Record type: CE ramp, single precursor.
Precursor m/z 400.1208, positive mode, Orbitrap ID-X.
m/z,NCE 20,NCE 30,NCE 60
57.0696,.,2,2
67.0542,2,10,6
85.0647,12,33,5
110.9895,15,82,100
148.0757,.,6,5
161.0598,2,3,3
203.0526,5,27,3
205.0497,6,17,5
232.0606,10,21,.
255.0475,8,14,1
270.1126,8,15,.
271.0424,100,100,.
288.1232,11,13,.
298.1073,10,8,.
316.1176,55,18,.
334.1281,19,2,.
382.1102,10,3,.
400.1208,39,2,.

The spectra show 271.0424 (C15H11O3S+) as the strongest signal at low energy, with 110.9895 (C5H3OS+) taking its place at high energy.
1. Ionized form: [M+H]+
2. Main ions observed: 382.1102 C21H20NO4S+, 316.1176 C17H18NO5+, 288.1232 C16H18NO4+, 271.0424 C15H11O3S+, 270.1126 C16H16NO3+, 255.0475 C15H11O2S+, 232.0606 C12H10NO4+, 110.9895 C5H3OS+
3. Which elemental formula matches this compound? C21H21NO5S
4. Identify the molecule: 4-hydroxy-2-(3-methoxyphenyl)-1-(oxolan-2-ylmethyl)-3-(thiophene-2-carbonyl)-2H-pyrrol-5-one
5. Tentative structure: COc1cccc(C2C(C(=O)c3cccs3)=C(O)C(=O)N2CC2CCCO2)c1
